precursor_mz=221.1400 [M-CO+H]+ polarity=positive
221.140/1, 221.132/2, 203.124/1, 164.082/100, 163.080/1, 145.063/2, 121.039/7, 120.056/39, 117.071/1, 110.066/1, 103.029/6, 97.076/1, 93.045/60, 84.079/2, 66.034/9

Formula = C12H16N4O2
Smiles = CCC1C(=O)NCCN1C(=O)c1cccc(N)n1
Instrument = Bruker timsTOF Pro 2
Collision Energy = 20/40/60 eV combined
Ccs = 151.5
